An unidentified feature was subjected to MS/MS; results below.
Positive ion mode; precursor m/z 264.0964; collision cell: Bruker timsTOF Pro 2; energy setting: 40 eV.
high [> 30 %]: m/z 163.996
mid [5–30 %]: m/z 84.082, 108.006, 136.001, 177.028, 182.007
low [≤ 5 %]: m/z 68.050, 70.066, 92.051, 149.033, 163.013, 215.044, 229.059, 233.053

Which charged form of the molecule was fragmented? [M+H]+. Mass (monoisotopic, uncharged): 263.0882. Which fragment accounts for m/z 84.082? C5H10N+. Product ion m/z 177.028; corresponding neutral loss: C4H9NO. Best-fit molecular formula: C10H12F3N3O2. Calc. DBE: 5. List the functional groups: amide; primary amine; trifluoromethyl. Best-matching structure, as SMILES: CN(C(=O)c1coc(C(F)(F)F)n1)C1CC(N)C1.
